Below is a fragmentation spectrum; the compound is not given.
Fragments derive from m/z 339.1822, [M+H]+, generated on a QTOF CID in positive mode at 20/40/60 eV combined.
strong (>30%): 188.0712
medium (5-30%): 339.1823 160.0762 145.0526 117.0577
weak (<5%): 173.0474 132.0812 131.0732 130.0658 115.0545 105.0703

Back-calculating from [M+H]+, 339.1822 - 1.0073 yields a neutral mass of 338.1749 Da.
Mass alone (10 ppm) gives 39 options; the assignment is C19H22N4O2, error +1.9 ppm, RDBE 11.
Annotated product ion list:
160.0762 C10H10NO+, loss of C9H13N3O
132.0812 C9H10N+, loss of C10H13N3O2
117.0577 C8H7N+, loss of C11H16N3O2
Interpreted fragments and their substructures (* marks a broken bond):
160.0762 *Cc1cc2ccccc2nc1O
Spectrum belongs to 3-({[(2R,3S)-2-(1-methyl-1H-pyrazol-4-yl)oxan-3-yl]amino}methyl)quinolin-2-ol (C19H22N4O2); structure given as Cn1cc(C2OCCCC2NCc2cc3ccccc3nc2O)cn1.
